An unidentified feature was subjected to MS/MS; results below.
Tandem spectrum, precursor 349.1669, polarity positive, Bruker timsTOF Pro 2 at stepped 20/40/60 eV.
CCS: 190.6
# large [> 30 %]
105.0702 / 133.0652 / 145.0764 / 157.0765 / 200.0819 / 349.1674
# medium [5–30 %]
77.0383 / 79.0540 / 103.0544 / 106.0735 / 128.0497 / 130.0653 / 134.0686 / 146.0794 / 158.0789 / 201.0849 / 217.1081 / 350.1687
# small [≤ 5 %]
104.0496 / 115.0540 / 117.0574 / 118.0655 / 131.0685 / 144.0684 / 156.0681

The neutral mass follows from [M+H]+ as 349.1669 - 1.0073 = 348.1596 Da.
Taking C20H20N4O2 from the 60 candidates at 10 ppm (+2.9 ppm error, RDBE 13).
So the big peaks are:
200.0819 C11H10N3O+, loss of C9H11NO
157.0765 C10H9N2+, loss of C10H12N2O2
145.0764 C9H9N2+, loss of C11H12N2O2
133.0652 C9H9O+, loss of C11H12N4O
105.0702 C8H9+, loss of C12H12N4O2
Record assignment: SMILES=O=C(NCc1cnn(-c2ccccc2)c1)NC1CCOc2ccccc21; formula=C20H20N4O2
Stereochemistry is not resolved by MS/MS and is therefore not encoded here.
